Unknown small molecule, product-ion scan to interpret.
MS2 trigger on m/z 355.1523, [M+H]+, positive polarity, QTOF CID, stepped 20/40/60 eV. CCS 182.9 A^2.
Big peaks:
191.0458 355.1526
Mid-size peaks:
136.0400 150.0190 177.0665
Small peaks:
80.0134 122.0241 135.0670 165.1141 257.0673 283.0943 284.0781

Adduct [M+H]+ -> M = 355.1523 - 1.0073 = 354.1450 Da
Tolerance 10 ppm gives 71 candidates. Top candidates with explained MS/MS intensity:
C15H23N4O4P -1.9 ppm, 99%
C17H18N6O3 +2.8 ppm, 100%
C12H19ClN10O +5.2 ppm, 100%
Parsimony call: C17H18N6O3 (+2.8 ppm, RDBE 12) beats C12H19ClN10O, which covers the fragments equally but needs more heteroatom kinds.
Subformula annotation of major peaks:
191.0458 C9H7N2O3+, loss of C8H12N4
165.1141 C8H13N4+, loss of C9H6N2O3
Possible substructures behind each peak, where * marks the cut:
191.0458 *C(=O)c1c(C)oc2ncn(C)c(=O)c12
165.1141 *Nc1cncnc1N1CCCC1
Identity: 3,6-dimethyl-4-oxo-N-[4-(pyrrolidin-1-yl)pyrimidin-5-yl]-3H,4H-furo[2,3-d]pyrimidine-5-carboxamide, C17H18N6O3, structure Cc1oc2ncn(C)c(=O)c2c1C(=O)Nc1cncnc1N1CCCC1.
